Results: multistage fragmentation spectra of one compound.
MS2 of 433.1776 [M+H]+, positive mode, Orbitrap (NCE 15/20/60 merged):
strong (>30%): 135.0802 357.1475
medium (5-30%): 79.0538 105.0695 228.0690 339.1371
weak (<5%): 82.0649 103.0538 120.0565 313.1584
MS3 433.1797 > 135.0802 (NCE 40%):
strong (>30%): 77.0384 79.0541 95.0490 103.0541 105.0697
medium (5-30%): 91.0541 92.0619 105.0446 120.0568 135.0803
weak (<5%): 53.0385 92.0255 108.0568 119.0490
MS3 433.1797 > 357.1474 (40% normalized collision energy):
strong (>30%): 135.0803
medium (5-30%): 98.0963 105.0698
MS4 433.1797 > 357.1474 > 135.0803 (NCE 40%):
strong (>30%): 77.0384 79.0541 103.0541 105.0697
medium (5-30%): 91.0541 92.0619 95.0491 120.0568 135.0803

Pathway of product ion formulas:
C22H29N2O5S+ -(C13H18N2O4S)-> C9H11O+
C22H29N2O5S+ -(C6H4)-> C16H25N2O5S+ -(C7H14N2O4S)-> C9H11O+
{"formula": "C22H28N2O5S", "smiles": "COc1ccc(CCS(=O)(=O)NCC2CCN(C(=O)Oc3ccccc3)CC2)cc1"}
